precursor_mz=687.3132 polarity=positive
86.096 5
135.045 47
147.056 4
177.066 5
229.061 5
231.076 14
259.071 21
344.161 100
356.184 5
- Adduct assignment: [2M+H]+
- exact_mass_neutral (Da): 343.1532
- Which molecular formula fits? C18H21N3O4
- Which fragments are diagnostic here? 135.045 = methylenedioxybenzyl or methoxybenzoyl
- Degrees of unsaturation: 10
- Detected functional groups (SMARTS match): lactam, benzene ring
- 2D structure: C1Oc2ccc(Cc3noc(C4CC(=O)N(CC(C)C)C4)n3)cc2O1
- MS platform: Bruker timsTOF Pro 2
- Collision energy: stepped 20/40/60 eV
- CCS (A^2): 246.3
